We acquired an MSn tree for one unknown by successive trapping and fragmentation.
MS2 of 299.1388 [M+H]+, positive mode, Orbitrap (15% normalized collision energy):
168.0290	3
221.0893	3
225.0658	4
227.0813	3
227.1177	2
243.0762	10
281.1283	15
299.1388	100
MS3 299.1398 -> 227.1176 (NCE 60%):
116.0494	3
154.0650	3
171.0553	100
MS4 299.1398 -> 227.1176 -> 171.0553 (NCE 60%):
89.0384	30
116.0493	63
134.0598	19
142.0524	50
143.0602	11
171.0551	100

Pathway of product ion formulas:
C17H19N2O3+ -(C3H4O2)-> C14H15N2O+ -(C4H8)-> C10H7N2O+
Which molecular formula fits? C17H18N2O3
Inferred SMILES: CCCCN(C(=O)c1cccc(C(=O)O)n1)c1ccccc1
